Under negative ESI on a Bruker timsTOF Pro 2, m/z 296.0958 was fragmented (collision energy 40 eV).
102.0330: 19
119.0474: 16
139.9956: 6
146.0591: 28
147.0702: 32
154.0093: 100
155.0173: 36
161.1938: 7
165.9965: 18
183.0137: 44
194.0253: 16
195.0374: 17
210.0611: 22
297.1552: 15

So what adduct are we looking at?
[M-H]-
Formulas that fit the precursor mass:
C14H19NO4S (-1.4 ppm), C8H20N5O3PS (+2.1 ppm), C10H21ClN3O3P (+7.3 ppm); 33 CHNOPSFCl formulas within 10 ppm
Give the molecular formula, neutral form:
C14H19NO4S
Elemental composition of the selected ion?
C14H18NO4S-
For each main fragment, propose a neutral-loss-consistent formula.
210.0611 C10H12NO2S-; 155.0173 C7H7O2S-; 154.0093 C7H6O2S-; 147.0702 C9H9NO-; 102.0330 C7H4N-
Compound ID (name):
1-[(4-methanesulfonylphenyl)methyl]-2-methylpyrrolidine-2-carboxylic acid
Structure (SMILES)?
CC1(C(=O)O)CCCN1Cc1ccc(S(C)(=O)=O)cc1
